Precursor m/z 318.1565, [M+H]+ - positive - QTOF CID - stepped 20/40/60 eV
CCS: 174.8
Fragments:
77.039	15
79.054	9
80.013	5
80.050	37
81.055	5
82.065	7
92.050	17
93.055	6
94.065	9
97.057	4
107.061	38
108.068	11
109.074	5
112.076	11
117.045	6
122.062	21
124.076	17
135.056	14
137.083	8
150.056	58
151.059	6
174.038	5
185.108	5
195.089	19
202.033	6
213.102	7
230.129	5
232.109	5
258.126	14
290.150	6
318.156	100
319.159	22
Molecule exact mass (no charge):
317.1488
Molecular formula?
C15H19N5O3
Identify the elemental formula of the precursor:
C15H20N5O3+
Which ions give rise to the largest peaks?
150.056 C8H8NO2+, 107.061 C6H7N2+, 80.050 C5H6N+
DBE:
9
What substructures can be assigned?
amide; methoxy; pyrrolidine
What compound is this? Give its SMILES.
COC1CN(C(=O)c2noc3c2CCCC3)CC1c1c[nH]nn1
